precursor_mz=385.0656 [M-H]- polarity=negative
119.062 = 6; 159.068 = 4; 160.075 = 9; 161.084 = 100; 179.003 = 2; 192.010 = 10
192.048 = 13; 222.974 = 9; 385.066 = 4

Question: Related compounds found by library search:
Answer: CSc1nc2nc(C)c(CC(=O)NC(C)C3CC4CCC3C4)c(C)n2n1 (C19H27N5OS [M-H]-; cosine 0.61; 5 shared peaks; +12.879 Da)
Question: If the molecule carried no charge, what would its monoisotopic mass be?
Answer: 386.0717
Question: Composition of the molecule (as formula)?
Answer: C17H15ClN6OS
Question: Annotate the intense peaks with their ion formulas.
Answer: 222.974 C9H4ClN2OS-; 161.084 C8H9N4-; 159.068 C8H7N4-; 119.062 C7H7N2-
Question: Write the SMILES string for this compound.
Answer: Cc1nc2nc(SCc3nc4ccc(Cl)cc4c(=O)[nH]3)nn2c(C)c1C
Question: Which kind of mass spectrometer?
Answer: Bruker timsTOF Pro 2
Question: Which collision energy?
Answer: 40 eV
Question: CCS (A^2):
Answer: 190.7
